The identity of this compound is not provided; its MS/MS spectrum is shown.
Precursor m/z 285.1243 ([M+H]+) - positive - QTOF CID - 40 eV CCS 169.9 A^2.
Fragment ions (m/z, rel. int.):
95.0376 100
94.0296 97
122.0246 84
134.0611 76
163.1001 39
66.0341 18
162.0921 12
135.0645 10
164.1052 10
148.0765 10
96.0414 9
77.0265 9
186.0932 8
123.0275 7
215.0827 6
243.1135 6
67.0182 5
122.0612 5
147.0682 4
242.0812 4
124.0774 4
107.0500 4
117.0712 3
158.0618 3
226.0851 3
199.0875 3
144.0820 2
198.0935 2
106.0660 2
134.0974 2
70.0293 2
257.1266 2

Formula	C16H16N2O3
Smiles	Cc1ccc2c(c1)OC(C)CN2C(=O)c1cc[nH]c(=O)c1
